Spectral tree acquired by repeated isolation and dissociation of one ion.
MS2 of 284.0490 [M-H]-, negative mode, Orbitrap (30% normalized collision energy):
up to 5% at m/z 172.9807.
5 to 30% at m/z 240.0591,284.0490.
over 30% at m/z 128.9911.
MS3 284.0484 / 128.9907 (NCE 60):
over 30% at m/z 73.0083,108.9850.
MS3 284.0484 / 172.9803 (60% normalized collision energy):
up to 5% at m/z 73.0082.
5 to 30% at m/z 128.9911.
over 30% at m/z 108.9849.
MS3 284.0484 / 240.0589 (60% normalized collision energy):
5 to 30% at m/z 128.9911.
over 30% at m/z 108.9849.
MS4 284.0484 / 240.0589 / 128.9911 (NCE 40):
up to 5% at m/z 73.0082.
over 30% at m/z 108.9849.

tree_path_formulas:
C13H12ClFNO3-, minus C7H9NO3 gives C6H3ClF-
C13H12ClFNO3-, minus CO2 gives C12H12ClFNO-, minus C6H9NO gives C6H3ClF-
Formula	C13H13ClFNO3
Smiles	CC1(C(=O)O)CCN(C(=O)c2ccc(Cl)cc2F)C1
